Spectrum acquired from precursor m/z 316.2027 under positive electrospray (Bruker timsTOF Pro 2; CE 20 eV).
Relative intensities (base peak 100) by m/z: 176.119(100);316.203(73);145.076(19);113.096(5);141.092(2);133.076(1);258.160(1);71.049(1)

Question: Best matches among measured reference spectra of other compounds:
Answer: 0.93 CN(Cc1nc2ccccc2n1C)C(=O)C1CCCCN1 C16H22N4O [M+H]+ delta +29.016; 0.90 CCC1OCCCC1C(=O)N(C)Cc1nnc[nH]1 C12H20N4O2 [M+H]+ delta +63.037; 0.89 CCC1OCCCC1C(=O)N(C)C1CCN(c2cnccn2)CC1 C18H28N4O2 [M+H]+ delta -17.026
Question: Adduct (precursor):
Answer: [M+H]+
Question: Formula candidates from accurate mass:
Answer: C13H28F3N3S (-0.6 ppm), C18H25N3O2 (+2.4 ppm), C12H27F2N3O4 (-4.9 ppm), C11H22FN9O (+7.3 ppm), C15H26F5N (-9.9 ppm); 18 CHNOPSFCl formulas within 10 ppm
Question: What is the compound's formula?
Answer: C18H25N3O2
Question: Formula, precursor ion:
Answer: C18H26N3O2+
Question: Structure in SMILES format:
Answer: CCC1OCCCC1C(=O)N(C)Cc1nc2ccccc2n1C
